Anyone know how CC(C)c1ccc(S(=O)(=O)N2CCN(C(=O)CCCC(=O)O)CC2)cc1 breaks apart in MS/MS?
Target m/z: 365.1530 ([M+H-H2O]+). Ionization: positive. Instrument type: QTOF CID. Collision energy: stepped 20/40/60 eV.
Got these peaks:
[85.0761,9] "C4H9N2+"
[86.0600,3] "C4H8NO+"
[91.0547,5] "C7H7+"
[99.0682,16] "C5H9NO+"
[100.0757,14] "C5H10NO+"
[112.0759,5] "C6H10NO+"
[119.0860,7] "C9H11+"
[127.0994,6] "C7H13NO+"
[154.1118,5] "C8H14N2O+"
[269.1297,11]
[337.1590,63] "C17H25N2O3S+"
[365.1534,100] "C18H25N2O4S+"
